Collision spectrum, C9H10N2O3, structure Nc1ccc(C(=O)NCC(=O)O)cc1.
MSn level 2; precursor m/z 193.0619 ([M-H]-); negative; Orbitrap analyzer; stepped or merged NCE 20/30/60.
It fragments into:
+ up to 5%: m/z 44.9978, 147.0562
+++ over 30%: m/z 92.0502, 149.0718, 193.0615
